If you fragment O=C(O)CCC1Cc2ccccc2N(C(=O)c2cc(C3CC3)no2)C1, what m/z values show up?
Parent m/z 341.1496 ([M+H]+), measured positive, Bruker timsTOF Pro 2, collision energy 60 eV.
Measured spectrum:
>30%: 115.055 118.065 130.066 132.045 142.065 143.073 144.081 168.081.
CCS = 179.2
